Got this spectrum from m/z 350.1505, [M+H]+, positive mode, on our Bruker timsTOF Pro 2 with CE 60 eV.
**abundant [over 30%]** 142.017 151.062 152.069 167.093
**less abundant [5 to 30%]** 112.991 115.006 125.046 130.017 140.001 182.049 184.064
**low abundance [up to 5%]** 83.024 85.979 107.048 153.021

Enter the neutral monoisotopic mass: 349.1418
Possible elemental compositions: C14H25Cl2N5O (-1.1 ppm), C15H20ClN7O (+4.1 ppm), C14H21F2N3O5 (-4.9 ppm); 66 CHNOPSFCl formulas within 10 ppm
Based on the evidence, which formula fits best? C15H20ClN7O
SMILES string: n1c(N2CCCC2)ncc(Cl)c1C(=O)Nc1nc(C(C)C)nn1C
